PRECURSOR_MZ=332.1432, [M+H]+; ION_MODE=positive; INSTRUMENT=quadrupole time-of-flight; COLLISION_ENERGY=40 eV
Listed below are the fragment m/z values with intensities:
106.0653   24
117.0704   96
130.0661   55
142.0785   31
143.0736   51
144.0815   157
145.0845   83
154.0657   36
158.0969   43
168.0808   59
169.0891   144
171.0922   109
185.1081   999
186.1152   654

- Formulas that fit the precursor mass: C9H23ClFN7OS (+0.6 ppm), C13H24ClF2NO4 (-0.8 ppm), C17H21N3O2S (+1.4 ppm), C14H20ClF2N5 (-4.9 ppm); 51 CHNOPSFCl formulas within 10 ppm
- Empirical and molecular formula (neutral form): C17H21N3O2S
- Proposed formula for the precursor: C17H22N3O2S+
- SMILES: Cc1cc(C)n(-c2ccc(CS(=O)CC(=O)NC3CC3)cc2)n1
